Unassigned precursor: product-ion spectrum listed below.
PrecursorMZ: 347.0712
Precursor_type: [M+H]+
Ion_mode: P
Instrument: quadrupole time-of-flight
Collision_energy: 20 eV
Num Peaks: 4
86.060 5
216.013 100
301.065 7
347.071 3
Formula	C13H15FN2O6S
Smiles	CS(=O)(=O)Nc1cc(C(=O)N2CCOCC2C(=O)O)ccc1F
Name	4-(4-fluoro-3-methanesulfonamidobenzoyl)morpholine-3-carboxylic acid
